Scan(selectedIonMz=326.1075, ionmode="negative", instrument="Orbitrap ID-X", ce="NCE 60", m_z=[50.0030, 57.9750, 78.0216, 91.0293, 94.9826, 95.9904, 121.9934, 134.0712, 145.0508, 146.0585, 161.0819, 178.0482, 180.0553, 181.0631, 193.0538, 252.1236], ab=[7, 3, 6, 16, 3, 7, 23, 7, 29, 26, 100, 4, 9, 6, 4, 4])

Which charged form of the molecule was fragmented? [M-H]-. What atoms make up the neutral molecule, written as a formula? C16H17N5OS. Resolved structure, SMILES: CC(C)c1nnc2ccc(SCC(=O)Nc3ccccc3)nn12.
